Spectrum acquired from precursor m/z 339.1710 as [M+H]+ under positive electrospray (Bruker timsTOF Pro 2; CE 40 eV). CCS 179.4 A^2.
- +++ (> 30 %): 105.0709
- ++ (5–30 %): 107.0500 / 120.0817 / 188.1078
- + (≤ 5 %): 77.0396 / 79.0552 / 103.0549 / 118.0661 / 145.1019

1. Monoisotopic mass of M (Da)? 338.1630
2. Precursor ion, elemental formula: C20H23N2O3+
3. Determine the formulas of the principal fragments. 188.1078 C12H14NO+; 120.0817 C8H10N+; 107.0500 C7H7O+; 105.0709 C8H9+
4. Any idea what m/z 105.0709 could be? C8H9+
5. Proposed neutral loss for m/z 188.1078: C8H9NO2
6. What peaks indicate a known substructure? 77.0396 = phenyl
7. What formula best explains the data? C20H22N2O3
8. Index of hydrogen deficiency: 11
9. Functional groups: amide; lactam; phenol; benzene ring
10. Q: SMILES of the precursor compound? O=C(Cc1ccccc1O)NCc1ccccc1CN1CCCC1=O
11. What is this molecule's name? 2-(2-hydroxyphenyl)-N-({2-[(2-oxopyrrolidin-1-yl)methyl]phenyl}methyl)acetamide
